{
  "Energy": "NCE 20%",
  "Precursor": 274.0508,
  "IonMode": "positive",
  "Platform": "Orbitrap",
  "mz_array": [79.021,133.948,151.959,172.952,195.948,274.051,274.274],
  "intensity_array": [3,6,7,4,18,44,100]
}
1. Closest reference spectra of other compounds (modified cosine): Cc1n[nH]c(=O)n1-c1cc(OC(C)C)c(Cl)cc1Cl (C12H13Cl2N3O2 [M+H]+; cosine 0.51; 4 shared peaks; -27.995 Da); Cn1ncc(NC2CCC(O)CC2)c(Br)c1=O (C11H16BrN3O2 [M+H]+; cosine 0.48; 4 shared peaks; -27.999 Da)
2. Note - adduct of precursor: [M+Na]+
3. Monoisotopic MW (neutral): 251.0616
4. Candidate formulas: C12H13NO3S (-0.1 ppm), C6H12F3NO6 (-0.4 ppm), C10H15F2NS2 (+0.7 ppm), C6H14N5O2PS (+4.0 ppm); 10 CHNOPSFCl formulas within 5 ppm
5. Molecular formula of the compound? C12H13NO3S
6. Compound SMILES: CC(C)C(C(=O)O)n1sc2ccccc2c1=O
